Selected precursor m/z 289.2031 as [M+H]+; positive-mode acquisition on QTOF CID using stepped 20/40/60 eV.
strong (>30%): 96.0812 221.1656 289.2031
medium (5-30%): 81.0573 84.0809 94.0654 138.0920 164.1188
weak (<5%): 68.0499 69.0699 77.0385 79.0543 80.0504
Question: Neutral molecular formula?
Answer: C16H24N4O
Question: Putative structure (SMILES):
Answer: c1(CN2CCCC2Cn2cccn2)ncc(C(C)(C)C)o1
